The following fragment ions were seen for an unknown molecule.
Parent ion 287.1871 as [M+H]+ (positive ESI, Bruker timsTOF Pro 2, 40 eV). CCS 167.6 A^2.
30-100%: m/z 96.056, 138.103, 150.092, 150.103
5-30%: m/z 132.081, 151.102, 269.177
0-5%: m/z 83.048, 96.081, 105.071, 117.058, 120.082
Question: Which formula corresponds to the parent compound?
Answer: C16H22N4O
Question: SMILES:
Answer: Cc1ccc(CO)cc1NCc1nnc2n1CCCCC2
Question: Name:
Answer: {4-methyl-3-[({5H,6H,7H,8H,9H-[1,2,4]triazolo[4,3-a]azepin-3-yl}methyl)amino]phenyl}methanol
